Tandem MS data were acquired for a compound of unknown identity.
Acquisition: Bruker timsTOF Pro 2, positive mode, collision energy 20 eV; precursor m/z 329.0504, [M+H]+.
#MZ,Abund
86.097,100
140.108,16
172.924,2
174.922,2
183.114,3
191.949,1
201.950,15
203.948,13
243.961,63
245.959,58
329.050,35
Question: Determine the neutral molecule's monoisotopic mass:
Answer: 328.0423
Question: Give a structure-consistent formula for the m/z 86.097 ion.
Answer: C5H12N+
Question: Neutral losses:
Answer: C5H11N (piperidine) to 243.961
Question: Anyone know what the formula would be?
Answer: C13H17BrN2O3
Question: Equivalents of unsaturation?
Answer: 6
Question: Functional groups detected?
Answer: amide; piperidine; furan; aryl bromide
Question: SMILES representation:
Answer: O=C(NCCC(=O)N1CCCCC1)c1ccc(Br)o1
Question: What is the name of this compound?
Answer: 5-bromo-N-[3-oxo-3-(piperidin-1-yl)propyl]furan-2-carboxamide
